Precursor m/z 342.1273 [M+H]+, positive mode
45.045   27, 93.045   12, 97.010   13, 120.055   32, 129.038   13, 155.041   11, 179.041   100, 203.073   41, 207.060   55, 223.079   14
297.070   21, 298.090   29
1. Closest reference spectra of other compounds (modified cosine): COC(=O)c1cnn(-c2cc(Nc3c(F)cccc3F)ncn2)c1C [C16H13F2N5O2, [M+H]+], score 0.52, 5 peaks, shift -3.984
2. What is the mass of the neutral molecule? 341.1200
3. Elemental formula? C16H13F2N7
4. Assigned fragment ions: 298.090 C15H10F2N5+; 297.070 C14H7F2N6+; 129.038 C6H5F2N+; 120.055 C6H6N3+; 93.045 C5H5N2+
5. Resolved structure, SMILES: CCc1nn(-c2cc(Nc3c(F)cccc3F)ncn2)c(N)c1C#N
6. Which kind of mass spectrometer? Orbitrap ID-X
7. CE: NCE 60%
